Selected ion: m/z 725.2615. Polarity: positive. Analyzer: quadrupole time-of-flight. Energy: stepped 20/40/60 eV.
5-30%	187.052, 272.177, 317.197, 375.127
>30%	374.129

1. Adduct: [2M+Na]+
2. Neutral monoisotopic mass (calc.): 351.1365
3. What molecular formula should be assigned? C15H21N5O3S
4. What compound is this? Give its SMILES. CS(=O)(=O)NC1CCN(C(=O)NCCc2cn3ccccc3n2)C1
